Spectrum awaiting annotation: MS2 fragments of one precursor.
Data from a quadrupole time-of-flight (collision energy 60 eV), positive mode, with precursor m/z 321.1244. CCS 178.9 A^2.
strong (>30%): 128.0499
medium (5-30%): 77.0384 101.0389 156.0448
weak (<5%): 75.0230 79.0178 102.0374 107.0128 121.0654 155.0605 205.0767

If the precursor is [M+H]+, then M = 321.1244 - 1.0073 = 320.1171 Da.
Filtering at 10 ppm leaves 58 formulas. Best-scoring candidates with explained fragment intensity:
C16H17FN2O4 -0.3 ppm, 97%
C12H16N8OS +1.1 ppm, 97%
C19H16N2O3 +3.2 ppm, 98%
C13H17N6O2P +6.4 ppm, 98%
Equal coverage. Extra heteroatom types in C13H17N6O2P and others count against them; C19H16N2O3 stands (+3.2 ppm, RDBE 13).
So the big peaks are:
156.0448 C10H6NO+, loss of C9H11NO2
128.0499 C9H6N+, loss of C10H11NO3
107.0128 C6H3O2+, loss of C13H14N2O
101.0389 C8H5+, loss of C11H12N2O3
77.0384 C6H5+, loss of C13H12N2O3; phenyl
Interpreted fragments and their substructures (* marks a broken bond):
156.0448 *C(=O)c1cccc2cccnc12
128.0499 *c1cccc2cccnc12
The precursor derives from N-(3,4-dihydro-2H-1,5-benzodioxepin-7-yl)quinoline-8-carboxamide (C19H16N2O3), SMILES O=C(Nc1ccc2c(c1)OCCCO2)c1cccc2cccnc12.
